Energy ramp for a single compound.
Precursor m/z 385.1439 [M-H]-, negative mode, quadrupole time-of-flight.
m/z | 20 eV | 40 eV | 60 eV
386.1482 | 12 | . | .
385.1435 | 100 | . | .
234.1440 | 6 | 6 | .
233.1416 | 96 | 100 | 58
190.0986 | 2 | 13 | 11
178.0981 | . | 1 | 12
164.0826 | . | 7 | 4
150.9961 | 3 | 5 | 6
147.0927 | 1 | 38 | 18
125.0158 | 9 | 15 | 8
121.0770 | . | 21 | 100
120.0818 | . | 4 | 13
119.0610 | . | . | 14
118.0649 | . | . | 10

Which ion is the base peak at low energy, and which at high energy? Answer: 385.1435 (C20H22ClN4O2-) and 121.0770 (C7H9N2-), respectively.
Fragments: 233.1416 C12H17N4O-, 190.0986 C10H12N3O-, 178.0981 C9H12N3O-, 125.0158 C7H6Cl-, 121.0770 C7H9N2-, 120.0818 C8H10N-, 119.0610 C7H7N2-
Formula: C20H23ClN4O2
Smiles: [nH]1nc2c(c1C(=O)N1CCN(C(=O)Cc3ccc(Cl)cc3)CC1)CCCC2
Name: 2-(4-chlorophenyl)-1-[4-(4,5,6,7-tetrahydro-2H-indazole-3-carbonyl)piperazin-1-yl]ethan-1-one
